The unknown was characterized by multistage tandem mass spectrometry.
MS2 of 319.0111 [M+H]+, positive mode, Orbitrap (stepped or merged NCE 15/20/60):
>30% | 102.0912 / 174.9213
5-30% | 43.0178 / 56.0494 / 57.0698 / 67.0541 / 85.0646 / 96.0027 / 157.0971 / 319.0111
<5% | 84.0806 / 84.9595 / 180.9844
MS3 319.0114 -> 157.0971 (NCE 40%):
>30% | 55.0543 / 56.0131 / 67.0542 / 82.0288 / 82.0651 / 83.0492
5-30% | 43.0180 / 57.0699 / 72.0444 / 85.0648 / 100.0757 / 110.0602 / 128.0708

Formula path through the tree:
C11H16BrN2O2S+ -(C4H3BrS)-> C7H13N2O2+
Q: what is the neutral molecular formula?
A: C11H15BrN2O2S
Q: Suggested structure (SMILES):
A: O=C(NCc1ccc(Br)s1)NCC1CCCO1
